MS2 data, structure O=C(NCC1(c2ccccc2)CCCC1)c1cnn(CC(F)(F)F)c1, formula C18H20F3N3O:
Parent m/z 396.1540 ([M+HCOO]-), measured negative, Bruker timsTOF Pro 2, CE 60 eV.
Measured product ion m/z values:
+++ 30-100%: 109.0201 [C5H2FN2-],149.0335 [C5H4F3N2-],89.0139 [C5HN2-] | ++ 5-30%: 108.0117
Collision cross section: 189.8
